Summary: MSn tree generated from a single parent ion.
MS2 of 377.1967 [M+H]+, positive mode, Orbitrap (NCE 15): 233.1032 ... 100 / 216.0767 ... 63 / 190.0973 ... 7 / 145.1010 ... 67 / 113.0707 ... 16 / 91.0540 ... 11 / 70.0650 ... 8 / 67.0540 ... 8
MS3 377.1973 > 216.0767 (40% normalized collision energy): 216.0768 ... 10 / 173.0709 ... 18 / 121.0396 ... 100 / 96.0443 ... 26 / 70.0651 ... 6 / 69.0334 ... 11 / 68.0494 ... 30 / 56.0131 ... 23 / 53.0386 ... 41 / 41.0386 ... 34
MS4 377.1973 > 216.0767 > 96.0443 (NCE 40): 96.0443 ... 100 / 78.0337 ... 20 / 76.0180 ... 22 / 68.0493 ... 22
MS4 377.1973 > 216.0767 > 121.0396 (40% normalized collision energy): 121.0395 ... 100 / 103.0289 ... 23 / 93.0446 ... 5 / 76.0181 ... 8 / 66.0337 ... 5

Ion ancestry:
C22H25N4O2+ -(C11H15N)-> C11H10N3O2+ -(C6H4N2O)-> C5H6NO+
C22H25N4O2+ -(C11H15N)-> C11H10N3O2+ -(C5H5NO)-> C6H5N2O+
formula	C22H24N4O2
smiles	N#Cc1ccc(OC2CCN(C(=O)NC(c3ccccc3)C3CCC3)C2)nc1
name	3-[(5-cyanopyridin-2-yl)oxy]-N-[cyclobutyl(phenyl)methyl]pyrrolidine-1-carboxamide
